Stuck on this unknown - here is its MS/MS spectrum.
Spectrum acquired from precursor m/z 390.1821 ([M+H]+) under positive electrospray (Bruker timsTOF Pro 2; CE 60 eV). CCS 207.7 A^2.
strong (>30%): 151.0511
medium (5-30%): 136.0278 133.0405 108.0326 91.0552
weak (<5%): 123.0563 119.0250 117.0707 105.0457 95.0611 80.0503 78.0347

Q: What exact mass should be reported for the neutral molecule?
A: 389.1739
Q: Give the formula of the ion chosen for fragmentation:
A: C23H24N3O3+
Q: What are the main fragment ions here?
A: 151.0511 C7H7N2O2+, 136.0278 C6H4N2O2+, 133.0405 C7H5N2O+, 108.0326 C5H4N2O+, 91.0552 C7H7+
Q: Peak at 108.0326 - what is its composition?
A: C5H4N2O+
Q: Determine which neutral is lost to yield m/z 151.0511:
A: C16H17NO
Q: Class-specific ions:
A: 91.0552 = benzyl/tropylium
Q: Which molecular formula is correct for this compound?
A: C23H23N3O3
Q: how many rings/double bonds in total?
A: 14
Q: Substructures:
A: amide; benzene ring; pyridine
Q: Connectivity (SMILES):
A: c1cccc(CCC(NC(=O)C(=O)Nc2ccc(=O)n(C)c2)c2ccccc2)c1
Q: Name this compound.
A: N'-(1,3-diphenylpropyl)-N-(1-methyl-6-oxo-1,6-dihydropyridin-3-yl)ethanediamide
